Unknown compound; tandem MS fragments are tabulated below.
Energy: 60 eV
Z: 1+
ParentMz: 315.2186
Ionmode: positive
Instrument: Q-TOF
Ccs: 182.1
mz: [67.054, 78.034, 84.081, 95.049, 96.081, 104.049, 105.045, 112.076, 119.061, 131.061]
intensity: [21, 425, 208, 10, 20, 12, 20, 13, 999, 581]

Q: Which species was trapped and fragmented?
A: [M+H]+
Q: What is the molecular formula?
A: C18H26N4O
Q: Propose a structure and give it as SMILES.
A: CC(C)CNC(=O)C1(NCc2cnc3ccccn23)CCCC1
